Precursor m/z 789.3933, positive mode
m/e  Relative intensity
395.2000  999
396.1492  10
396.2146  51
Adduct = [2M+H]+
Neutral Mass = 394.1926
Formula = C20H30N2O4S
Precursor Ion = C40H61N4O8S2+
Instrument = Bruker timsTOF Pro 2
Collision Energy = 20 eV
Ccs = 272.3
